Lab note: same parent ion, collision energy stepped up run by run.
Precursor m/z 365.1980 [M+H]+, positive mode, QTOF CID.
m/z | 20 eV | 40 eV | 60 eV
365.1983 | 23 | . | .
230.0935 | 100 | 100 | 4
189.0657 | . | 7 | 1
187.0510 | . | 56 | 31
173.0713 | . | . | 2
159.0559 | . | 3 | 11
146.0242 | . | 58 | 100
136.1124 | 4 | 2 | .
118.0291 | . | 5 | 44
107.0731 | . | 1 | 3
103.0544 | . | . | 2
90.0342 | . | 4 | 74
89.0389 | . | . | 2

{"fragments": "230.0935 C12H12N3O2+, 187.0510 C10H7N2O2+, 159.0559 C9H7N2O+, 118.0291 C7H4NO+, 90.0342 C6H4N+", "formula": "C21H24N4O2", "smiles": "c1cccc(C)c1N(CC)CCNC(=O)c1ccc(-c2nnc(C)o2)cc1"}
